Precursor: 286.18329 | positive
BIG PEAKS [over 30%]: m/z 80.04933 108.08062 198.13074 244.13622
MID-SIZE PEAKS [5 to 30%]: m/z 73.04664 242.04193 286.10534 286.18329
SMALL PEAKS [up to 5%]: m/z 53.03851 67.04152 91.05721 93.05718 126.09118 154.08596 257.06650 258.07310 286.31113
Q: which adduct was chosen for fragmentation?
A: [M+H]+
Q: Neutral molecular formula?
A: C14H27NO3Si
Q: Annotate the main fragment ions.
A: 244.13622 C11H22NO3Si+, 198.13074 C10H20NOSi+, 108.08062 C7H10N+, 80.04933 C5H6N+, 73.04664 C3H9Si+
Q: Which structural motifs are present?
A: ester, tertiary amine, pyrrolidine
Q: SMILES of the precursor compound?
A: CC(C)OC(=O)C12CCCN1CC(O[Si](C)(C)C)C2
Q: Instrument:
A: Orbitrap ID-X, MSn scans merged into one pseudo-MS2
Q: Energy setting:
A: stepped or merged NCE 20/30/40/60
